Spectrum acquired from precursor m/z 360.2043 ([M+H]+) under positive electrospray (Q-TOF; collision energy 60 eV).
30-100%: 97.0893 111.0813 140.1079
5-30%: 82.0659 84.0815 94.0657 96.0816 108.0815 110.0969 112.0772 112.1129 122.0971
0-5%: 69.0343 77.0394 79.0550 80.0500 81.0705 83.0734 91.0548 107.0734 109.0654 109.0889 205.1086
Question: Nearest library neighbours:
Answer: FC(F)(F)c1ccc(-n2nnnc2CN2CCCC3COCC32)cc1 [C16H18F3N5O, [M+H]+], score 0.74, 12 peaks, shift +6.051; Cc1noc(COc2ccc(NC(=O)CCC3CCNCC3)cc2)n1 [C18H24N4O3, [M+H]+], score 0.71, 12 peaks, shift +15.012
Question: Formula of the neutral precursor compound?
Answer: C18H25N5O3
Question: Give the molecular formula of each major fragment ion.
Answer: 140.1079 C8H14NO+; 111.0813 C7H11O+; 97.0893 C6H11N+
Question: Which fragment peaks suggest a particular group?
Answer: 84.0815 = tetrahydropyridinium (piperidine type)
Question: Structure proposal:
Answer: Cc1nc(C#N)c(N2CCN(C(=O)CN3CCCC4OCCC43)CC2)o1
